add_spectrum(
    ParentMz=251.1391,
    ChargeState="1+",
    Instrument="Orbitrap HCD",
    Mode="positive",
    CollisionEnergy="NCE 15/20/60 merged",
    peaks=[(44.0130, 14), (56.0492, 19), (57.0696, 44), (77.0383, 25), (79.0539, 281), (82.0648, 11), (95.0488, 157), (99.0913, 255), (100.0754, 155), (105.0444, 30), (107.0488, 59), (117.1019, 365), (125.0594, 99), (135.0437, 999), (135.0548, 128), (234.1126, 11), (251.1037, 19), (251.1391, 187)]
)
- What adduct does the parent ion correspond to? [M+H]+
- Molecular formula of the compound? C13H18N2O3
- Proposed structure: c1c(C(=O)NCCCCC(N)=O)ccc(O)c1C
